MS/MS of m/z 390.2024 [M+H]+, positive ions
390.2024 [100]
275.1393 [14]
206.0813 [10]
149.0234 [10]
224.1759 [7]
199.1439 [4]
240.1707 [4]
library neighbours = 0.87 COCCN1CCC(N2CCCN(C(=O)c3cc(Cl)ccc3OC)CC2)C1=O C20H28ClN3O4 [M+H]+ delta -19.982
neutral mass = 389.1951
formula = C20H27N3O5
name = 3-[4-(2H-1,3-BENZODIOXOLE-5-CARBONYL)-1,4-DIAZEPAN-1-YL]-1-(2-METHOXYETHYL)PYRROLIDIN-2-ONE
smiles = COCCN1CCC(N2CCCN(C(=O)c3ccc4c(c3)OCO4)CC2)C1=O
instrument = Orbitrap ID-X
collision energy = 20% (normalized)
